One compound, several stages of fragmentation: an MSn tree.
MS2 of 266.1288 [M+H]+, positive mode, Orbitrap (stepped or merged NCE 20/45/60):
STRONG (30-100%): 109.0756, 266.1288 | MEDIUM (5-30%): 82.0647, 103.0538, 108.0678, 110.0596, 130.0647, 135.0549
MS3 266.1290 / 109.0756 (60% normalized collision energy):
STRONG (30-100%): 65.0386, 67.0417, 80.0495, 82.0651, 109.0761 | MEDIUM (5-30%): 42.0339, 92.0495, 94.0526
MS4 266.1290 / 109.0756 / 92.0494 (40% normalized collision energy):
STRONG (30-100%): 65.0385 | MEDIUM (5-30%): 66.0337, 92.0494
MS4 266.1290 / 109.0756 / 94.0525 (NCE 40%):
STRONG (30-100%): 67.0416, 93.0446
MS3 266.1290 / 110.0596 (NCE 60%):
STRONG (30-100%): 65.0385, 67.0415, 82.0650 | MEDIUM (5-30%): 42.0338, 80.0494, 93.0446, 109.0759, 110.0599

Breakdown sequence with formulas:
C16H16N3O+, minus C10H7NO gives C6H9N2+, minus H3N gives C6H6N+
C16H16N3O+, minus C10H7NO gives C6H9N2+, minus CH3 gives C5H6N2+
FORMULA	C16H15N3O
SMILES	Cc1ccncc1NC(=O)C(C)c1cccc(C#N)c1
